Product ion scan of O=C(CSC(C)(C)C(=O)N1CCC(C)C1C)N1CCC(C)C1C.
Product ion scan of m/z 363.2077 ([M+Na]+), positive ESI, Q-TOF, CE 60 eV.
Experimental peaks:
98.0952 36 C6H12N+
120.0783 100 C6H11NNa+
120.0825 45
150.1015 24
190.1166 20
196.0779 30 C10H14NOS+
222.0833 17 C11H14N2OS+
Collision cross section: 191.6
